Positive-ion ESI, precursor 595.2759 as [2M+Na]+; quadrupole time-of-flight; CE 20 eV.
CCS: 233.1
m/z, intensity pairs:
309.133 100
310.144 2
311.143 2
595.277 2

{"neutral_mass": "286.1430", "formula": "C15H18N4O2"}
